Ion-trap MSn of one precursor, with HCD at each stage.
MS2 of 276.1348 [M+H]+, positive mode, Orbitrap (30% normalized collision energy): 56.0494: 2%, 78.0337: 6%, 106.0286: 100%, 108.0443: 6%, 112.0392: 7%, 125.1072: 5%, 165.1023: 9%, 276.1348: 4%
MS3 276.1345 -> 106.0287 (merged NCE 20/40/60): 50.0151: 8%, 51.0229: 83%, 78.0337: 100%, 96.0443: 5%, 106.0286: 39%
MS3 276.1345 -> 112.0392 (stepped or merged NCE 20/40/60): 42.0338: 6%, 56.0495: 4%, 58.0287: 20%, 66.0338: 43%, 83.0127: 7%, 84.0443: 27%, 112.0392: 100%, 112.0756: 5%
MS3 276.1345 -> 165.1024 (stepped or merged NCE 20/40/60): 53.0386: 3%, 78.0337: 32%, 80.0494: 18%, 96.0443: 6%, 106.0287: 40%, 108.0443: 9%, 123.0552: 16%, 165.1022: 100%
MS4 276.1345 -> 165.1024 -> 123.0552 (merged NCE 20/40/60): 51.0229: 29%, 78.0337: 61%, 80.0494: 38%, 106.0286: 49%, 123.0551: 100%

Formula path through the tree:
C14H18N3O3+ -(C8H14N2O2)-> C6H4NO+
C14H18N3O3+ -(C9H12N2O)-> C5H6NO2+
C14H18N3O3+ -(C5H5NO2)-> C9H13N2O+ -(C3H6)-> C6H7N2O+
FORMULA: C14H17N3O3
SMILES: CCCN(C(=O)c1cccnc1)C1CC(=O)N(C)C1=O
